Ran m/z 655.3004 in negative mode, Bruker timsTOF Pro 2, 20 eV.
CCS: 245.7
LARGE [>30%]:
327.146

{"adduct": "[2M-H]-", "formula": "C17H20N4O3"}
